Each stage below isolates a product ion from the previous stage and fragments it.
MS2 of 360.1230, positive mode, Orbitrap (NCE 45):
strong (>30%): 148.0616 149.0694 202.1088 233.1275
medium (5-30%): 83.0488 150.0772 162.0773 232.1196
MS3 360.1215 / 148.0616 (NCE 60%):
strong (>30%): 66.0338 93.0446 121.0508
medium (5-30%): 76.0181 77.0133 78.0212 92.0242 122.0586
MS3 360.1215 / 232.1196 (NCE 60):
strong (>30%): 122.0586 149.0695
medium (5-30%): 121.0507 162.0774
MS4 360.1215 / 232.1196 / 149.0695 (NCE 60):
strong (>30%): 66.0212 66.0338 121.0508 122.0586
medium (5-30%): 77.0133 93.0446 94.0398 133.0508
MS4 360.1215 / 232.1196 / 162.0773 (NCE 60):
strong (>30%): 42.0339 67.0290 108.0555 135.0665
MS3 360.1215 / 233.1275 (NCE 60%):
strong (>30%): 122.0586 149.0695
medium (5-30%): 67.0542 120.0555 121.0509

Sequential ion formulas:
C17H19ClN5O2+, minus C11H13ClO2 gives C6H6N5+
C17H19ClN5O2+, minus C6H5ClO gives C11H14N5O+, minus C5H7O gives C6H7N5+
C17H19ClN5O2+, minus C6H5ClO gives C11H14N5O+, minus C4H6O gives C7H8N5+
{"adduct": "[M+H]+", "formula": "C17H18ClN5O2", "smiles": "Nc1ncnc2c1c(COc1cccc(Cl)c1)nn2C1CCOCC1"}
